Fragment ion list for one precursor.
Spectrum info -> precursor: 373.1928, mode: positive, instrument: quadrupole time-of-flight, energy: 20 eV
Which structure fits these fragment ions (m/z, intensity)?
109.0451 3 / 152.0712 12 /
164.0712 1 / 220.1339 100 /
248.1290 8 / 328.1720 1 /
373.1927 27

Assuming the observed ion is [M+H]+, M is 373.1928 - 1.0073 = 372.1855 Da.
Formula: C21H25FN2O3, +1.6 ppm, RDBE 10 (one of 71 candidates at 10 ppm).
Consistent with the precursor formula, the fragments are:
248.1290 C14H18NO3+, loss of C7H8FN
109.0451 C7H6F+, loss of C14H20N2O3; fluorobenzyl
The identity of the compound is CC(C)CC(C(=O)NCc1ccccc1F)N1C(=O)C2CC=CCC2C1=O, formula C21H25FN2O3.
